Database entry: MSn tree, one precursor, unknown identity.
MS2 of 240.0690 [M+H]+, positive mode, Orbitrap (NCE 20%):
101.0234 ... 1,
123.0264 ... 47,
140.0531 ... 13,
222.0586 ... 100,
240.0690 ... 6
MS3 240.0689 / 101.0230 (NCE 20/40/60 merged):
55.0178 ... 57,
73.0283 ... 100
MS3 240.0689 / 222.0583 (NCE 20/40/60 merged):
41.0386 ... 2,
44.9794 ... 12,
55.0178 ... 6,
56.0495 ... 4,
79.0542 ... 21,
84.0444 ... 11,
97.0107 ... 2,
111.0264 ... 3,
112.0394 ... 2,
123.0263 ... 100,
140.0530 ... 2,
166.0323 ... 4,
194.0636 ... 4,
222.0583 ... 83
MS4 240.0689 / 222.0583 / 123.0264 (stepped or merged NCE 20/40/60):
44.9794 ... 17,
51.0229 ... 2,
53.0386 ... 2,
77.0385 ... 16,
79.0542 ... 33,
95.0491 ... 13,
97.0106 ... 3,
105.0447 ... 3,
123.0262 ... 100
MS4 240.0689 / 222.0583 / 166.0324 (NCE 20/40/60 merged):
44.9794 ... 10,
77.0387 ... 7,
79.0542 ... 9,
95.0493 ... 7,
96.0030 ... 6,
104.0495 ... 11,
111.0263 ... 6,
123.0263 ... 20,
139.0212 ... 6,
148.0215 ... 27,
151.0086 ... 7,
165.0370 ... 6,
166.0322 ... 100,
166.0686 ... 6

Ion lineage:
C11H14NO3S+, minus C7H9NS gives C4H5O3+
C11H14NO3S+, minus H2O gives C11H12NO2S+, minus C4H5NO2 gives C7H7S+
C11H14NO3S+, minus H2O gives C11H12NO2S+, minus C3H4O gives C8H8NOS+
What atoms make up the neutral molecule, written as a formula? C11H13NO3S. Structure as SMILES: O=C(O)CCC(=O)N1CCc2sccc2C1.
